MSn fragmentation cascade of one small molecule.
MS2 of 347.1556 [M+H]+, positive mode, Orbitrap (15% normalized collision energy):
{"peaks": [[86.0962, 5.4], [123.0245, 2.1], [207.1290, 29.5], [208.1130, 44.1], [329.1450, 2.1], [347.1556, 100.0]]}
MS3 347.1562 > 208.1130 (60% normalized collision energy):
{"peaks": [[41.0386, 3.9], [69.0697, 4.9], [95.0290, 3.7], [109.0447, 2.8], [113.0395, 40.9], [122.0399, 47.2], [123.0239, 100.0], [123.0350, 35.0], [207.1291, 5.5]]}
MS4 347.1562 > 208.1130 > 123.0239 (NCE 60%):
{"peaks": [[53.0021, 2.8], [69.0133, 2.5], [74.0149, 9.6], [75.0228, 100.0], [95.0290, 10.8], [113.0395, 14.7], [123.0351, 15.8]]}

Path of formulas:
C19H21F2N2O2+ -(C7H6FNO)-> C12H15FNO+ -(C5H11N)-> C7H4FO+
Which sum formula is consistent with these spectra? C19H20F2N2O2. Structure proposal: CC(C)(CNC(=O)c1cccc(F)c1)CNC(=O)c1cccc(F)c1.
